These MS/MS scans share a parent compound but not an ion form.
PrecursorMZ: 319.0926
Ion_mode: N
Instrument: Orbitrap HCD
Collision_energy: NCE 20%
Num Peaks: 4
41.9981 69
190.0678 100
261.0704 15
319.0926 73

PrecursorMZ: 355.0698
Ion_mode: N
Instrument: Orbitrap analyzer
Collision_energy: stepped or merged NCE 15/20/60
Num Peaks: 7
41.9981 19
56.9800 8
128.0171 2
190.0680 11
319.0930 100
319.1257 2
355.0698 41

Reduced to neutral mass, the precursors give 320.0999 from 319.0926 as [M-H]-; 320.1004 from 355.0698 as [M+Cl]-.
Q: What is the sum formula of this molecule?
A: C13H18F2N2O3S
Q: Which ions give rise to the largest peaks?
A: from the [M+Cl]- precursor, 319.0930 C13H17F2N2O3S-, 190.0680 C8H10F2NO2-, 41.9981 CNO-
Q: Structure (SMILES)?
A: OC1(CNC(=O)c2cnc(COC)s2)CCC(F)(F)CC1
